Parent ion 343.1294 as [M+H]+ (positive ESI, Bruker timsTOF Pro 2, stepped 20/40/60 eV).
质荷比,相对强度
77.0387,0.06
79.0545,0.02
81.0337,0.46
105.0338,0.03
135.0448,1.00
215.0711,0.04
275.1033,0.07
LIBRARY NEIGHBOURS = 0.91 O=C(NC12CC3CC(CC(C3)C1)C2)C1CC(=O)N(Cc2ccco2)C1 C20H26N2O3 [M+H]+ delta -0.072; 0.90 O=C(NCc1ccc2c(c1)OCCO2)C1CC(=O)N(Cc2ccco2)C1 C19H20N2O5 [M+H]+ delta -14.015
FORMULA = C18H18N2O5
FRAGMENTS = 275.1033 C14H15N2O4+, 215.0711 C13H11O3+, 135.0448 C8H7O2+, 81.0337 C5H5O+, 77.0387 C6H5+
DIAGNOSTIC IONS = 135.0448 = methylenedioxybenzyl or methoxybenzoyl; 77.0387 = phenyl
RDBE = 11
SMILES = O=C(NCc1ccc2c(c1)OCO2)C1CC(=O)N(Cc2ccco2)C1
NAME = N-[(1,3-dioxaindan-5-yl)methyl]-1-[(furan-2-yl)methyl]-5-oxopyrrolidine-3-carboxamide
